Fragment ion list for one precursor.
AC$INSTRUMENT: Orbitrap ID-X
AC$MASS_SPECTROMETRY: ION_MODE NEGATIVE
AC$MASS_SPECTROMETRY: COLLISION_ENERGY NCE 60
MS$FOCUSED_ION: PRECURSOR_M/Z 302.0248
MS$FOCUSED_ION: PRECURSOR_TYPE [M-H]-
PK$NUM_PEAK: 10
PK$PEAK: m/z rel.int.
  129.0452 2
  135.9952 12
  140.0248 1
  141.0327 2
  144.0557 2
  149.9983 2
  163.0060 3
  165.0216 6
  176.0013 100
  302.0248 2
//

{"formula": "C15H11Cl2N3", "smiles": "Clc1ccc(CNc2ncnc3ccc(Cl)cc23)cc1"}
